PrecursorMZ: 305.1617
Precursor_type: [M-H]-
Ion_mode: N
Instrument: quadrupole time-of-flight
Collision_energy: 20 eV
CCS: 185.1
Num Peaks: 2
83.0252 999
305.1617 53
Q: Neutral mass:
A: 306.1692
Q: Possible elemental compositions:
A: C13H24F2N4S (0.0 ppm), C15H22N4O3 (-0.7 ppm), C15H25ClF2N2 (+5.0 ppm), C13H27N2O4P (-6.1 ppm); 17 CHNOPSFCl formulas within 10 ppm
Q: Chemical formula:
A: C15H22N4O3
Q: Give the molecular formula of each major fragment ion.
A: 83.0252 C3H3N2O-
Q: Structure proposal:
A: Cc1nc(CNC(=O)C2CN(C(=O)C3CCCCC3)C2)no1
